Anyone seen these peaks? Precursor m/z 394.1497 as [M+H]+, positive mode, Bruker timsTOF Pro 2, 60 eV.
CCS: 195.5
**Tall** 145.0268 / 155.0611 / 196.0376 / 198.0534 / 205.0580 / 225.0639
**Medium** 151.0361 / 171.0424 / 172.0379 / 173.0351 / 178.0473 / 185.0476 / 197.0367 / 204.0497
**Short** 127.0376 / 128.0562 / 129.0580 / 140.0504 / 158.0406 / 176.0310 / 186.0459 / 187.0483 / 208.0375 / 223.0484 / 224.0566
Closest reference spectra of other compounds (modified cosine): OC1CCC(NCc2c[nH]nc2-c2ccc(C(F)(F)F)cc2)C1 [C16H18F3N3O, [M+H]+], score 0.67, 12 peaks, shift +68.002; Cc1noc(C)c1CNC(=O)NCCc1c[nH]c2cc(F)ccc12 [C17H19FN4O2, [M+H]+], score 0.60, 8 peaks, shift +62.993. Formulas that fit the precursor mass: C15H27F4NO2S2 (+1.2 ppm), C18H18F3N5O2 (+3.0 ppm), C20H19N5O4 (-3.3 ppm); 122 CHNOPSFCl formulas within 10 ppm. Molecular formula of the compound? C18H18F3N5O2. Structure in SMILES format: Cc1noc(C2COCCN2Cc2cnn(-c3ccc(C(F)(F)F)cc3)c2)n1.
